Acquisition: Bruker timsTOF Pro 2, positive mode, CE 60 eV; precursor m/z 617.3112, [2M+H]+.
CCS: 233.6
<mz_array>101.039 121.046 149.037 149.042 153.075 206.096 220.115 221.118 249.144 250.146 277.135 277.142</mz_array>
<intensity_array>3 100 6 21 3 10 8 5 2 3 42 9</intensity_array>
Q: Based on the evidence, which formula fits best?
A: C16H21FN2O3
Q: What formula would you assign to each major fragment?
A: 277.135 C15H18FN2O2+, 101.039 C8H5+
Q: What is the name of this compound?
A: 4-[2-(2-fluorophenyl)-2-methoxypropanoyl]-1-methyl-1,4-diazepan-2-one
Q: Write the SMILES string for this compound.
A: COC(C)(C(=O)N1CCCN(C)C(=O)C1)c1ccccc1F
